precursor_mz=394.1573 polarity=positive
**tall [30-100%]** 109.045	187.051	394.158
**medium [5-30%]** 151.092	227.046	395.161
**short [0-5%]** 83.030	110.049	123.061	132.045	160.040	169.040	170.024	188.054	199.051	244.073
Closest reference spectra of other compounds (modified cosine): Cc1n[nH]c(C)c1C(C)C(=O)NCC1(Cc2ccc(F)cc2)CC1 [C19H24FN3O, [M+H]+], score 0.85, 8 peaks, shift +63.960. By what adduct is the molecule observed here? [M+H]+. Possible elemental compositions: C12H29FN3O6PS (+0.4 ppm), C16H28ClN3O4S (+2.8 ppm), C22H20FN3O3 (+2.9 ppm), C25H19N3O2 (+5.8 ppm), C12H30ClFN5O2PS (-7.7 ppm); 118 CHNOPSFCl formulas within 10 ppm. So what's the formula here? C22H20FN3O3. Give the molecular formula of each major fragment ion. 244.073 C12H10N3O3+; 227.046 C12H7N2O3+; 151.092 C10H12F+; 109.045 C7H6F+. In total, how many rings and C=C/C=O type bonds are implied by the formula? 14. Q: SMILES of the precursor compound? CC(C)C(NC(=O)Cn1cnc2c(oc3ccccc32)c1=O)c1ccc(F)cc1. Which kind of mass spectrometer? Bruker timsTOF Pro 2. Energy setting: stepped 20/40/60 eV. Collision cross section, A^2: 196.9.
